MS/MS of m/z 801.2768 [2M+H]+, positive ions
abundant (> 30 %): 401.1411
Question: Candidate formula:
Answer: C23H17FN4O2
Question: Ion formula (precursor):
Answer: C46H35F2N8O4+
Question: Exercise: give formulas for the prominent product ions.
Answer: 401.1411 C23H18FN4O2+
Question: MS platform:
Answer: Bruker timsTOF Pro 2
Question: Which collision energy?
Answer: 40 eV
Question: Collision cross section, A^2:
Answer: 281.2
